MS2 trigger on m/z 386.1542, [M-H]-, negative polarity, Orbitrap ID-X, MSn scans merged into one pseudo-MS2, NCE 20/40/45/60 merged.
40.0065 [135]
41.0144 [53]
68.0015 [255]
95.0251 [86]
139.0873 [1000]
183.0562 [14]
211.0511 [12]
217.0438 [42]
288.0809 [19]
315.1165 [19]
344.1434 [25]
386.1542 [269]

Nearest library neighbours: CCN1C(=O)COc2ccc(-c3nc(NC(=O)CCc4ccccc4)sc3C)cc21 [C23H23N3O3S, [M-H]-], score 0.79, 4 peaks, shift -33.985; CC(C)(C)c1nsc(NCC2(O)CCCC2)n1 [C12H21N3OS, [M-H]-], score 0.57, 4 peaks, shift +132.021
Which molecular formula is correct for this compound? C20H25N3O3S
Identify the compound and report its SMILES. CCC(CC)C(=O)Nc1nc(-c2ccc3c(c2)N(CC)C(=O)CO3)c(C)s1
